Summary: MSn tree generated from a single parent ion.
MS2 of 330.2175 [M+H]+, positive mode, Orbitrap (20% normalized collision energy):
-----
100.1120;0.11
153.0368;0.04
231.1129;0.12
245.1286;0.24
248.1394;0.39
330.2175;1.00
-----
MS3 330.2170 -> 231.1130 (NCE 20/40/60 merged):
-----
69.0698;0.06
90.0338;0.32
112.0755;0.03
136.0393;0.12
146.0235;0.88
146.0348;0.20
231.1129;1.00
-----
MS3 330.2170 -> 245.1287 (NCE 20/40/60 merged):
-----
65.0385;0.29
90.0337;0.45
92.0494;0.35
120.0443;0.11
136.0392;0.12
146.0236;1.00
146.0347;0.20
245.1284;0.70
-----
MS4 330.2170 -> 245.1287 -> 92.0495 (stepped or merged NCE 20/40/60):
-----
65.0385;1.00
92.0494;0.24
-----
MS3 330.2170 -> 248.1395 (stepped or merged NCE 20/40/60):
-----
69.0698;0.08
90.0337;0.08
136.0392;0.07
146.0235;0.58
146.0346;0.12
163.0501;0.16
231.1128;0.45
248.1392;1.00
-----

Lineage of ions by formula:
C19H28N3O2+ -(C6H13N)-> C13H15N2O2+
C19H28N3O2+ -(C5H11N)-> C14H17N2O2+ -(C8H11NO2)-> C6H6N+
C19H28N3O2+ -(C6H10)-> C13H18N3O2+
Question: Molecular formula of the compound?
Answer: C19H27N3O2
Question: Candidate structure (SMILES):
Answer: O=C(Nc1cccc(C(=O)N2CCCCC2)c1)NC1CCCCC1
Question: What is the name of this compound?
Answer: N-cyclohexyl-N'-[3-(1-piperidinylcarbonyl)phenyl]urea
